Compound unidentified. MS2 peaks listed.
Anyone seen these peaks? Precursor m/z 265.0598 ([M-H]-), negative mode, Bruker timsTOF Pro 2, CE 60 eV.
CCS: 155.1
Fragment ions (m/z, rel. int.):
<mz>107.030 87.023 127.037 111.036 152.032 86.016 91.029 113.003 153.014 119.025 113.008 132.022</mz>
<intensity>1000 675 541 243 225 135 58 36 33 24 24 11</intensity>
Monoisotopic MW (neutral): 266.0667
What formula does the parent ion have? C13H8F3N2O-
Identify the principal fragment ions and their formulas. 152.032 C8H4F2N-, 127.037 C7H5F2-, 113.003 C8HO-, 111.036 C5H4FN2-, 107.030 C7H4F-, 91.029 C5H3N2-, 87.023 C7H3-, 86.016 C7H2-
Annotate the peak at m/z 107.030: C7H4F-
If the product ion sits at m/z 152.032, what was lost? C5H4FNO
Which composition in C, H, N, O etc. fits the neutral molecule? C13H9F3N2O
How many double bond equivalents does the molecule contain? 9
Functional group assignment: amide; benzene ring; pyridine; aryl fluoride
Translate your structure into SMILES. O=C(Cc1ccc(F)c(F)c1)Nc1ccncc1F
